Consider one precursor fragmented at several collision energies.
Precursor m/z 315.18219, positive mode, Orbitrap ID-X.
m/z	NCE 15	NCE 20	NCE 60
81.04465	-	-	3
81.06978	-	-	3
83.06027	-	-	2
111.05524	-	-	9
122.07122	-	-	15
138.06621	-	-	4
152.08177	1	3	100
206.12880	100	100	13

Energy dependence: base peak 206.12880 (C11H16N3O+) at low CE -> 152.08177 (C7H10N3O+) at high CE.
{"adduct": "[M+H]+", "formula": "C17H22N4O2", "smiles": "COc1nccnc1N1CCCC(COc2ccnc(C)c2)C1"}
